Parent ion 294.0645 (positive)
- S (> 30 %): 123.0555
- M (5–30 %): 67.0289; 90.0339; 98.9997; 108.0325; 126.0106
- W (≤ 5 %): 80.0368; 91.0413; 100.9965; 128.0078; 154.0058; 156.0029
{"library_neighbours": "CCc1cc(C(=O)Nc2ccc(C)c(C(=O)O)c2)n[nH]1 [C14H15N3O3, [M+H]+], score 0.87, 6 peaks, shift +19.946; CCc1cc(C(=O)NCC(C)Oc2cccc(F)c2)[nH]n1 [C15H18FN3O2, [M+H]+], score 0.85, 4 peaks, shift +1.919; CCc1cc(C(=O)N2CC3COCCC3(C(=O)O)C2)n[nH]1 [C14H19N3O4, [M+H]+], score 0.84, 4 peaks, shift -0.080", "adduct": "[M+H]+", "formula": "C13H12ClN3O3", "precursor_ion": "C13H13ClN3O3+", "fragments": "123.0555 C6H7N2O+; 90.0339 C6H4N+; 67.0289 C3H3N2+", "rdbe": "9", "name": "2-chloro-4-(5-ethyl-1H-pyrazole-3-amido)benzoic acid", "smiles": "CCc1cc(C(=O)Nc2ccc(C(=O)O)c(Cl)c2)n[nH]1", "instrument": "Bruker timsTOF Pro 2", "collision_energy": "60 eV", "ccs": "170.8"}
